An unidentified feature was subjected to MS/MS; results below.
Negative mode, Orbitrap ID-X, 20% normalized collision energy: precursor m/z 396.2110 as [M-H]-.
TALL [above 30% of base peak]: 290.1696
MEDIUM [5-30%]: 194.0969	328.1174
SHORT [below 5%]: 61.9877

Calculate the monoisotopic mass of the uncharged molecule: 397.2188. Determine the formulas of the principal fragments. 290.1696 C16H24N3S-, 194.0969 C14H12N-. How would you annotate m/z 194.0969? C14H12N-. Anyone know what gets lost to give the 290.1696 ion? C7H6O. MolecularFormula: C23H31N3OS. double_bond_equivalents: 10. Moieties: alcohol; tertiary amine; benzene ring. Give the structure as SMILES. CN(C)C1CCCCC1NC(=S)NC(c1ccccc1)C(O)c1ccccc1.
